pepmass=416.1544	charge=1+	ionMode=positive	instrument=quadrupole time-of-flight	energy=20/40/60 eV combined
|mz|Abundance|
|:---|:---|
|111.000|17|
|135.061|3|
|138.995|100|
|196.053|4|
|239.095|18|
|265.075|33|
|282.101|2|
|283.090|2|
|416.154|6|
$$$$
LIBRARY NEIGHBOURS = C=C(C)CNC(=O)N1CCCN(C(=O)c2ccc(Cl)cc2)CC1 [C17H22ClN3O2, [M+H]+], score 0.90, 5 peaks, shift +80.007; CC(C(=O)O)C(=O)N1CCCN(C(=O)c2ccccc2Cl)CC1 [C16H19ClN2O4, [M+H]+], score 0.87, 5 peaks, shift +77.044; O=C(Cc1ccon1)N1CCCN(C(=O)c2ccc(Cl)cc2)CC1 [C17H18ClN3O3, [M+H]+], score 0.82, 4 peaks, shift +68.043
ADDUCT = [M+H]+
FORMULA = C22H23ClFN3O2
FRAGMENTS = 265.075 C13H14ClN2O2+; 111.000 C6H4Cl+
GROUPS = amide, urea, benzene ring, aryl fluoride, aryl chloride
SMILES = O=C(NC1CC1c1cccc(F)c1)N1CCCN(C(=O)c2ccc(Cl)cc2)CC1
